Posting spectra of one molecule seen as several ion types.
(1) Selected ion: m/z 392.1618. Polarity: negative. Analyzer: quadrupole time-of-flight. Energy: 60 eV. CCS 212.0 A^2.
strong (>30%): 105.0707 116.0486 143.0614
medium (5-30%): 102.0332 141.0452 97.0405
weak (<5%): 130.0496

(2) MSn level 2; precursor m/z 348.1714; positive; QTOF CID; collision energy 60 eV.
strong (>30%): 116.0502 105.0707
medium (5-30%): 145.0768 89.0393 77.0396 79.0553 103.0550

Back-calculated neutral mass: 347.1636 from 392.1618 as [M+HCOO]-, 347.1641 from 348.1714 as [M+H]+.
Formula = C21H21N3O2
Fragments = from the [M+HCOO]- precursor, 143.0614 C9H7N2-; 141.0452 C9H5N2-; 116.0486 C8H6N-; 105.0707 C8H9-; 102.0332 C7H4N-
Smiles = c1ccc(C)c(CC(=O)NC2CCN(Cc3ccc(C#N)cc3)C2=O)c1
Name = N-{1-[(4-cyanophenyl)methyl]-2-oxopyrrolidin-3-yl}-2-(2-methylphenyl)acetamide
